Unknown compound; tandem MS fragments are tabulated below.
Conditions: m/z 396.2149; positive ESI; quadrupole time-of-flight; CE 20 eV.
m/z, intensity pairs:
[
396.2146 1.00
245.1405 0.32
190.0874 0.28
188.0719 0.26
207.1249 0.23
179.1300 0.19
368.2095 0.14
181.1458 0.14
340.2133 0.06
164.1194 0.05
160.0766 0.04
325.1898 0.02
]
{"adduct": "[M+H]+", "formula": "C20H25N7O2", "smiles": "CCc1nc(C2CCN(C(=O)c3nnn(-c4ccc(OC)cc4)c3C)CC2)n[nH]1"}
